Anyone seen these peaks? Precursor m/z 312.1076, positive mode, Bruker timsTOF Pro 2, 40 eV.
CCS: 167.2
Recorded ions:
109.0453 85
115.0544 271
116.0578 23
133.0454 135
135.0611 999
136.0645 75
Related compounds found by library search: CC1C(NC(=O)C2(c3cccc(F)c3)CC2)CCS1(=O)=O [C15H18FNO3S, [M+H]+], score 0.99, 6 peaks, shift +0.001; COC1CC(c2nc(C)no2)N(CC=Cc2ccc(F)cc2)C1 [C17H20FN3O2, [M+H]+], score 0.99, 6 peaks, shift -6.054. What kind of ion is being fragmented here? [M+H]+. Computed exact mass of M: 311.0991. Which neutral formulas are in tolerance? C15H16ClF2N3 (+0.8 ppm), C9H18ClN5O5 (+2.2 ppm), C15H18FNO3S (+3.8 ppm), C13H15F2N5S (-4.2 ppm), C7H14F5N5O3 (-4.4 ppm); 39 CHNOPSFCl formulas within 10 ppm. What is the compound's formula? C15H18FNO3S. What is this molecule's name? 1-(2-fluorophenyl)-N-[(2S,3S)-2-methyl-1,1-dioxo-1lambda6-thiolan-3-yl]cyclopropane-1-carboxamide. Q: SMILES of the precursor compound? CC1C(NC(=O)C2(c3ccccc3F)CC2)CCS1(=O)=O.
